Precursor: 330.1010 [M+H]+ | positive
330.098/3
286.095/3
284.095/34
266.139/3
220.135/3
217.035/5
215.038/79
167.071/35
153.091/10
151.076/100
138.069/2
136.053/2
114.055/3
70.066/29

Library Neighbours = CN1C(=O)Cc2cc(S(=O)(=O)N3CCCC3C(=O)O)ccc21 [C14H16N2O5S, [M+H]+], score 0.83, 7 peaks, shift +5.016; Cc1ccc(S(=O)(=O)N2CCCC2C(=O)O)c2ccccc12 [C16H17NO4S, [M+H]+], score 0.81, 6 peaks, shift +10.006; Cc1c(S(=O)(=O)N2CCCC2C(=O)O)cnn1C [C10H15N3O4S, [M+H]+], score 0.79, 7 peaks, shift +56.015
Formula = C14H19NO6S
Fragments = 284.095 C13H18NO4S+; 215.038 C9H11O4S+; 151.076 C9H11O2+
Groups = carboxylic acid, methoxy, sulfonamide, benzene ring, pyrrolidine
Smiles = c1c(C)c(S(=O)(=O)N2CCCC2C(=O)O)cc(OC)c1OC
Instrument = Bruker timsTOF Pro 2
Collision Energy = 20 eV
Ccs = 169.8
